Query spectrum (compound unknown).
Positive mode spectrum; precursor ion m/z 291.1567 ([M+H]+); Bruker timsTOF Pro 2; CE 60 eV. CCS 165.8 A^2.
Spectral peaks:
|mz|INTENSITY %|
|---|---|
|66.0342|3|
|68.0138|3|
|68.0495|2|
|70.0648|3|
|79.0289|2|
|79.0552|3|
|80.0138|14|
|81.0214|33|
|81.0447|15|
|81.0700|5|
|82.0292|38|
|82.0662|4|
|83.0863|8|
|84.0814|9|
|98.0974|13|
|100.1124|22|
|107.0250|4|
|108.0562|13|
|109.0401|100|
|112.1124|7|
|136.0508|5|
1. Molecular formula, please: C13H18N6O2
2. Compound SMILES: C1C(C)CCCN1C(=O)Cn1nnc2c(cnn2C)c1=O
